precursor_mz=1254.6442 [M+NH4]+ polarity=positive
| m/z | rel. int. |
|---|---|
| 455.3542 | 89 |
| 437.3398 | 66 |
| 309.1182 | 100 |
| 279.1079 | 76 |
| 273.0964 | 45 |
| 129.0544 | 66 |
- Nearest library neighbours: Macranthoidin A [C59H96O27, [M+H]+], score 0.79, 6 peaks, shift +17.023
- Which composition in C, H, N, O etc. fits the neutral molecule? C59H96O27
- PRECURSOR_FORMULA: C59H100NO27+
- Write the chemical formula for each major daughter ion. 309.1182 C12H21O9+, 279.1079 C11H19O8+, 129.0544 C6H9O3+
- NP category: Terpenoids > Triterpenoids
- Structural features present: ester; alcohol; glycoside
- Suggested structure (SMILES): CC1OC(OC2C(CO)OC(OCC3OC(OC(=O)C45CCC(C)(C)CC4C4=CCC6C7(C)CCC(OC8OCC(O)C(OC9OC(CO)C(O)C(O)C9O)C8O)C(C)(CO)C7CCC6(C)C4(C)CC5)C(O)C(O)C3O)C(O)C2O)C(O)C(O)C1O
- What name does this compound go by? leiyemudanoside B
- Literature-reported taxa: Akebia trifoliata, Akebia quinata
- MS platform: Orbitrap ID-X
- Collision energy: NCE 20
